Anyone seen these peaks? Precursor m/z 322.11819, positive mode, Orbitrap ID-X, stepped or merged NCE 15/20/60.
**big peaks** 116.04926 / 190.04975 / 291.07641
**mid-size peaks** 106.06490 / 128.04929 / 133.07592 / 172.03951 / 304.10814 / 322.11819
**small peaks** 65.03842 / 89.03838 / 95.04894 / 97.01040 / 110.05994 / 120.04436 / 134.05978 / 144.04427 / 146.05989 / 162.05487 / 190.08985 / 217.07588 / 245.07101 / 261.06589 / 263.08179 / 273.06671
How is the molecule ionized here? [M+H]+
Identify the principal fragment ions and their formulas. 304.10814 C18H14N3O2+, 291.07641 C17H11N2O3+, 172.03951 C10H6NO2+, 162.05487 C9H8NO2+, 133.07592 C8H9N2+, 128.04929 C9H6N+, 116.04926 C8H6N+, 106.06490 C7H8N+
What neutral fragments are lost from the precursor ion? H2O (water) to 304.10814, CH5N (methylamine) to 291.07641
Candidate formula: C18H15N3O3
double_bond_equivalents: 13
What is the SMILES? CNC(=O)c1cccc(NC(=O)c2cc3ccccc3[nH]c2=O)c1
